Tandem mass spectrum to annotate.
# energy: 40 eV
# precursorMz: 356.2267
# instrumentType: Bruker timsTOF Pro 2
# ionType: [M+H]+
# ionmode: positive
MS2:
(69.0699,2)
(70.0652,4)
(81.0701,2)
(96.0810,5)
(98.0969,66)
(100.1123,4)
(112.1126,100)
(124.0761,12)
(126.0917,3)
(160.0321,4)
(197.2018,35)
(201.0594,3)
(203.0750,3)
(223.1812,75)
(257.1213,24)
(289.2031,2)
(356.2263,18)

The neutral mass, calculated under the [M+H]+ assumption, is 356.2267 - 1.0073 = 355.2194 Da.
10 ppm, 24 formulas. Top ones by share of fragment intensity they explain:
C17H27F2N5O +3.0 ppm, 100%
C16H29N5O4 -7.1 ppm, 90%
C12H30FN7O2S +8.0 ppm, 87%
Peak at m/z 257.1213: consistent with C11H15F2N4O+ from C17H27F2N5O, impossible for C16H29N5O4.
Most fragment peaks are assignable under C17H27F2N5O, so it is kept (+3.0 ppm, RDBE 6).
Taking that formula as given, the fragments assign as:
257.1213 C11H15F2N4O+, loss of C6H13N
223.1812 C13H23N2O+, loss of C4H5F2N3
197.2018 C12H25N2+, loss of C5H3F2N3O
112.1126 C7H14N+, loss of C10H14F2N4O
98.0969 C6H12N+, loss of C11H16F2N4O
Fragments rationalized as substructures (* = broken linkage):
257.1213 *CC1CCCN(C(=O)Nc2cnn(C(F)F)c2)C1
223.1812 *C(=O)N1CCCC(CN2CCC(C)CC2)C1
197.2018 *N1CCCC(CN2CCC(C)CC2)C1
112.1126 *CN1CCC(C)CC1
So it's CC1CCN(CC2CCCN(C(=O)Nc3cnn(C(F)F)c3)C2)CC1, which fits C17H27F2N5O.
